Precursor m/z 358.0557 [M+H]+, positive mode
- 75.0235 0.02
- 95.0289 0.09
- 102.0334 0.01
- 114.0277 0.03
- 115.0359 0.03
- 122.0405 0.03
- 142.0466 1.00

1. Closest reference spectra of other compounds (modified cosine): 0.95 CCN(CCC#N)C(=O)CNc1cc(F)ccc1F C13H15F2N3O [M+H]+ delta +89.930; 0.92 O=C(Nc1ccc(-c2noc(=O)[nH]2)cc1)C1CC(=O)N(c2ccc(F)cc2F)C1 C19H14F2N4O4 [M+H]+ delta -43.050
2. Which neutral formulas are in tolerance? C15H13F2NO5S (+0.5 ppm), C10H16F5NO3S2 (-2.1 ppm), C8H16ClF4N5S2 (+3.5 ppm), C8H11ClF3N9S (-4.1 ppm); 128 CHNOPSFCl formulas within 10 ppm
3. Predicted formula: C15H13F2NO5S
4. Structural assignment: O=C(O)c1cccc(S(=O)(=O)N(CCO)c2ccc(F)cc2F)c1
5. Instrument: Bruker timsTOF Pro 2
6. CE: 60 eV
7. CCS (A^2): 166.7
